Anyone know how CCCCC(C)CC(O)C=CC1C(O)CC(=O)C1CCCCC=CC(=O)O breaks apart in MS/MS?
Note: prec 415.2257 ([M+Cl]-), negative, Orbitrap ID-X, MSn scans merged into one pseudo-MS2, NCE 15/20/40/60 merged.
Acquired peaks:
strong (>30%): 189.128 [C13H17O-] 233.117 [C14H17O3-] 299.237 [C21H31O-] 343.226 [C22H31O3-] 361.237 [C22H33O4-] 379.248 [C22H35O5-]
medium (5-30%): 106.042 [C7H6O-]
weak (<5%): 109.066 [C7H9O-] 214.135 [C15H18O-] 317.247 [C21H33O2-] 415.225
